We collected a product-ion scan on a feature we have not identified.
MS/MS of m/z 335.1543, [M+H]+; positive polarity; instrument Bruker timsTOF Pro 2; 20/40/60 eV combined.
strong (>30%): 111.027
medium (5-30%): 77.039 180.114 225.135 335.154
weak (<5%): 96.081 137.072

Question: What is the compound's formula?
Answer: C16H22N4O2S
Question: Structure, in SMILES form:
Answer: Cc1noc(C2CCN(CC(=O)NC(C)c3cccs3)CC2)n1
